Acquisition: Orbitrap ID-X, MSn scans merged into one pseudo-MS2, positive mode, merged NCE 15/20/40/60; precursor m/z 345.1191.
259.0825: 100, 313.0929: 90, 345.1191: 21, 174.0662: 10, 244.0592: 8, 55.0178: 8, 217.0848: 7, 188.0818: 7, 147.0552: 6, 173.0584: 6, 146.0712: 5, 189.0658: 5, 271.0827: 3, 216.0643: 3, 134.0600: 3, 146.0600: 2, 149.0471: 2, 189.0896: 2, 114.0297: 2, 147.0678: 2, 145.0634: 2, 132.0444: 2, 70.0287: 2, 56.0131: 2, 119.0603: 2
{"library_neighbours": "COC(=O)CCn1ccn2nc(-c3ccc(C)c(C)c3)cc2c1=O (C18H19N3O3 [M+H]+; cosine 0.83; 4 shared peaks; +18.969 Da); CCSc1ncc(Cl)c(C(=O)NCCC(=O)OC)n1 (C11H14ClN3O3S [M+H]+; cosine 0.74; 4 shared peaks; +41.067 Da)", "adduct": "[M+H]+", "formula": "C16H16N4O5", "precursor_ion": "C16H17N4O5+", "smiles": "COC(=O)CCn1nc2c(=O)n(-c3ccc(OC)cc3)ccn2c1=O"}
